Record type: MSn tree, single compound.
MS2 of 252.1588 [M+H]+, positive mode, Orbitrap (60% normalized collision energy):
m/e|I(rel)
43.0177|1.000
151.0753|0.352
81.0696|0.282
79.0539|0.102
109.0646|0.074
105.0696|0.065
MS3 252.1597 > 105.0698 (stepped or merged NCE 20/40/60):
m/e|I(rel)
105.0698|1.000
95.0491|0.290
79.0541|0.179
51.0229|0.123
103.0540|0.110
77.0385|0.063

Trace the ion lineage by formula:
C14H22NO3+ -(C6H13NO3)-> C8H9+
formula	C14H21NO3
smiles	Cc1oc(C(C)C)cc1C(=O)NCC1CCCO1
name	2-methyl-N-[(oxolan-2-yl)methyl]-5-(propan-2-yl)furan-3-carboxamide
